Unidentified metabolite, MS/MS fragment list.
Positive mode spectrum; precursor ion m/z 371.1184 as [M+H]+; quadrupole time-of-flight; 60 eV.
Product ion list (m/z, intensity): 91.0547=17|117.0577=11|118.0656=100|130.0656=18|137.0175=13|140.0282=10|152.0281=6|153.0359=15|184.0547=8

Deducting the [M+H]+ adduct from the precursor gives 371.1184 - 1.0073 = 370.1111 Da.
Candidates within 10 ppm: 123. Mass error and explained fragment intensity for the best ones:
C15H19FN4O4S +0.1 ppm, 100%
C13H13F3N8O2 -0.6 ppm, 100%
C11H18N10OS2 +1.3 ppm, 100%
C18H18N4O3S +3.1 ppm, 100%
Tied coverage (C18H18N4O3S / C13H13F3N8O2). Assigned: C18H18N4O3S | +3.1 ppm | RDBE 12
Assign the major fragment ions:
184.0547 C7H10N3OS+, loss of C11H9NO2
152.0281 C6H6N3S+, loss of C12H13NO3
140.0282 C5H6N3S+, loss of C13H13NO3
130.0656 C9H8N+, loss of C9H11N3O3S
118.0656 C8H8N+, loss of C10H11N3O3S
117.0577 C8H7N+, loss of C10H12N3O3S
91.0547 C7H7+, loss of C11H12N4O3S; benzyl/tropylium
Record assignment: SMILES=COCc1nc(Cc2noc(C3Cc4ccccc4N3C(C)=O)n2)cs1; formula=C18H18N4O3S
